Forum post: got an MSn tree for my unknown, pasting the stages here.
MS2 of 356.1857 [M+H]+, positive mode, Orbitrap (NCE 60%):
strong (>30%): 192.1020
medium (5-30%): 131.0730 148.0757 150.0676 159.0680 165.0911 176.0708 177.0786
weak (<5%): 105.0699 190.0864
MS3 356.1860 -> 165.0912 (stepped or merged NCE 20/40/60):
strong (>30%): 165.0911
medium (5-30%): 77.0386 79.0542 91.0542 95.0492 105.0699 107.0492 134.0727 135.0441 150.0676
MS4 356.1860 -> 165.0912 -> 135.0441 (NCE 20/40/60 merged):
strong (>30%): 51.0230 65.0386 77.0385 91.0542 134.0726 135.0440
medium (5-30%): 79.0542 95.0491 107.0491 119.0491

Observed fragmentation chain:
C21H26NO4+ -(C11H13NO2)-> C10H13O2+ -(C2H6)-> C8H7O2+
1. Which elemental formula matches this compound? C21H25NO4
2. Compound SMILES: c1(OC)ccc2c(c1OC)CN1CCc3cc(OC)c(OC)cc3C1C2
3. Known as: Rotundine
4. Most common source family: Papaveraceae
